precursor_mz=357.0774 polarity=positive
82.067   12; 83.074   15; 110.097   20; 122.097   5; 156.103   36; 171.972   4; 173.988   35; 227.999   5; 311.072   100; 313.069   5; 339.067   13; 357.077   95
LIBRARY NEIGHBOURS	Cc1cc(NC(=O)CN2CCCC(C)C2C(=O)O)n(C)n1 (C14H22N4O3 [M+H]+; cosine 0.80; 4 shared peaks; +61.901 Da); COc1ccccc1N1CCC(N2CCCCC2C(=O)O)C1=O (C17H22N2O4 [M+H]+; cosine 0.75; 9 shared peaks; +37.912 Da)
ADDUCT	[M+H]+
FORMULA	C16H18Cl2N2O3
FRAGMENTS	339.067 C16H17Cl2N2O2+; 311.072 C15H17Cl2N2O+; 173.988 C7H6Cl2N+; 156.103 C8H14NO2+; 122.097 C8H12N+; 110.097 C7H12N+; 83.074 C5H9N+; 82.067 C5H8N+
SMILES	CC1(C(=O)O)CCN(C2CCN(c3ccc(Cl)cc3Cl)C2=O)C1
NAME	1'-(2,4-dichlorophenyl)-3-methyl-2'-oxo-[1,3'-bipyrrolidine]-3-carboxylic acid
INSTRUMENT	Bruker timsTOF Pro 2
COLLISION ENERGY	20/40/60 eV combined
CCS	181.6
